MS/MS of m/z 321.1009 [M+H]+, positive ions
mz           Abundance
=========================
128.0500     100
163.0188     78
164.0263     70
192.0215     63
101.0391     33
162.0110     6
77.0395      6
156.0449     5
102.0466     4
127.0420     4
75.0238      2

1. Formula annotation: C16H17ClN2O3
2. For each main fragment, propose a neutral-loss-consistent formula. 192.0215 C10H7ClNO+, 164.0263 C9H7ClN+, 162.0110 C9H5ClN+, 156.0449 C10H6NO+, 128.0500 C9H6N+, 127.0420 C9H5N+, 77.0395 C6H5+
3. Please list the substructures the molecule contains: amide; methoxy; benzene ring; pyridine; morpholine; aryl chloride
4. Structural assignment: COCC1CN(C(=O)c2ccc(Cl)c3ncccc23)CCO1
5. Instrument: Bruker timsTOF Pro 2
6. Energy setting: 60 eV
